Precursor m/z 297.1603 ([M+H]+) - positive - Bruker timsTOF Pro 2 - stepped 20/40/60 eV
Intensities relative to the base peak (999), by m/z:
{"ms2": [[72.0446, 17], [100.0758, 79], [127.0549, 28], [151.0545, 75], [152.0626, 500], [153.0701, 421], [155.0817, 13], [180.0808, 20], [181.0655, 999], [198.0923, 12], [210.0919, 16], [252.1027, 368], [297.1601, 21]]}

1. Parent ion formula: C18H21N2O2+
2. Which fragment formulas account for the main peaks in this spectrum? 252.1027 C16H14NO2+, 181.0655 C13H9O+, 153.0701 C12H9+, 152.0626 C12H8+, 151.0545 C12H7+, 100.0758 C5H10NO+
3. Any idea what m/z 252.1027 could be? C16H14NO2+
4. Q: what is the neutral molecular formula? C18H20N2O2
5. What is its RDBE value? 10
6. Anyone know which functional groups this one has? amide; benzene ring
7. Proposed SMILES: O=C(NCCC(=O)N(C)C)c1ccc(-c2ccccc2)cc1
